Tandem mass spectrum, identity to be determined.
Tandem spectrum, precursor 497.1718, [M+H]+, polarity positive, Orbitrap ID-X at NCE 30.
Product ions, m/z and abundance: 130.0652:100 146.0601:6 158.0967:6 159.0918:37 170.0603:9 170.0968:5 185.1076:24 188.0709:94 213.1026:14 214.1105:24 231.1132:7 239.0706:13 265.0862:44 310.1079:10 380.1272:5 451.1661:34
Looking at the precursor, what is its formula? C29H25N2O6+
Which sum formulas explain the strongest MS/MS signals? 451.1661 C28H23N2O4+; 265.0862 C17H13O3+; 214.1105 C13H14N2O+; 213.1026 C13H13N2O+; 188.0709 C11H10NO2+; 185.1076 C12H13N2+; 159.0918 C10H11N2+; 130.0652 C9H8N+
Mass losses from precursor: CH2O2 (formic acid (or H2O + CO)) to 451.1661
Molecular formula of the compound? C29H24N2O6
In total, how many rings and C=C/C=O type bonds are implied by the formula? 19
Assigned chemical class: Neoflavonoids
Structural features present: carboxylic acid; amide; benzene ring; indole
Name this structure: EiM07-19711
Best-matching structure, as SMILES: CC(Oc1ccc2c(-c3ccccc3)cc(=O)oc2c1)C(=O)NC(Cc1c[nH]c2ccccc12)C(=O)O
